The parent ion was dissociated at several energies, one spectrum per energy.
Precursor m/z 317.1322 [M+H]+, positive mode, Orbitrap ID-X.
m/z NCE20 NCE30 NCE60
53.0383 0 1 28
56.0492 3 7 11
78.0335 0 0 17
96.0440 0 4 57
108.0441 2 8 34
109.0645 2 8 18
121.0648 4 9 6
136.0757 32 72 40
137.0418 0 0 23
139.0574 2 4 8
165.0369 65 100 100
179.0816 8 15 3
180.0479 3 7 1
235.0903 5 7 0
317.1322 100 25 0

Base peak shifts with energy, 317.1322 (C17H21N2O2S+) first, then 165.0369 (C9H9OS+) at the top of the ramp.
formula: C17H20N2O2S
smiles: CCC(=NNC(=O)c1csc2c1CCCC2)c1ccc(C)o1
